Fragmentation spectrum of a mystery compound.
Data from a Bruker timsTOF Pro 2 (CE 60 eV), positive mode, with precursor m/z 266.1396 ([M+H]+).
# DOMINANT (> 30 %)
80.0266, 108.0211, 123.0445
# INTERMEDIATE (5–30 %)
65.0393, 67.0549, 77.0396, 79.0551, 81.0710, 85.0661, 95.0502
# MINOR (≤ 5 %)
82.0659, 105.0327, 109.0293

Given [M+H]+, one obtains M = 266.1396 - 1.0073 = 265.1323 Da.
Within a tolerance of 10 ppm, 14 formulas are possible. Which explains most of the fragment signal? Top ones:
C14H19NO4 +3.5 ppm, 100%
C12H16FN5O -5.9 ppm, 99%
C9H20ClN5O2 +6.7 ppm, 51%
C8H20N5O3P +7.3 ppm, 64%
C7H16FN7O3 +9.3 ppm, 68%
No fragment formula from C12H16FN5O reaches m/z 109.0293, yet C14H19NO4 explains it as C6H5O2+.
C14H19NO4 (+3.5 ppm, RDBE 6) gives the best fit to the product ions.
Candidate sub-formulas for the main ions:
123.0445 C7H7O2+, loss of C7H13NO2
108.0211 C6H4O2+, loss of C8H16NO2
95.0502 C6H7O+, loss of C8H13NO3
81.0710 C6H9+, loss of C8H11NO4
80.0266 C5H4O+, loss of C9H16NO3
79.0551 C6H7+, loss of C8H13NO4
77.0396 C6H5+, loss of C8H15NO4
Thus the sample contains 2-[1-(2-ethylfuran-3-carbonyl)piperidin-4-yl]acetic acid (C14H19NO4), drawn as CCc1occc1C(=O)N1CCC(CC(=O)O)CC1.
